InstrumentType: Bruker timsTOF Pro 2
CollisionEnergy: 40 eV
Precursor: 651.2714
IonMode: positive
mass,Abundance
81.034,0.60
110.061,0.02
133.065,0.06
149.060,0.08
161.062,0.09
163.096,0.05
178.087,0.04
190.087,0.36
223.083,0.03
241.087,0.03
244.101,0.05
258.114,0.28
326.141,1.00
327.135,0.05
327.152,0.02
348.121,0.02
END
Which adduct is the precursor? [2M+H]+. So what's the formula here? C19H19NO4. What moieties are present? amide, benzene ring, furan. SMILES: Cc1ccc(OCC(=O)N(Cc2ccco2)Cc2ccco2)cc1.
